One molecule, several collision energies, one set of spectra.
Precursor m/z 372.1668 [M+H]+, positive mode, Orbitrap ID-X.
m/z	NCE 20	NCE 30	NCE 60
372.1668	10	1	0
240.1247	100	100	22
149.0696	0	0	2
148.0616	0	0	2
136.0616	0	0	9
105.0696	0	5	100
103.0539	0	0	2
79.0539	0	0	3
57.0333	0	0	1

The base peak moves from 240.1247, C13H14N5+, at the lowest energy to 105.0696, C8H9+, at the highest.
Question: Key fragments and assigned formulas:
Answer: 240.1247 C13H14N5+, 105.0696 C8H9+
Question: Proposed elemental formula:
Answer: C18H21N5O4
Question: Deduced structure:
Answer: c1(NCCc2ccccc2)ncnc2c1ncn2C1OC(CO)C(O)C1O
